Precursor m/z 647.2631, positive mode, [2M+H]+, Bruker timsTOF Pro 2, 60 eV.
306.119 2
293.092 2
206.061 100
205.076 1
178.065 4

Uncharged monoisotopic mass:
323.1270
Give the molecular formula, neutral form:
C18H17N3O3
Major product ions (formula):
206.061 C14H8NO+; 178.065 C13H8N+
Substructures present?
amide; alcohol; nitrile; benzene ring
Any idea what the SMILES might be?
CNC(=O)C(O)CNC(=O)c1ccccc1-c1ccccc1C#N
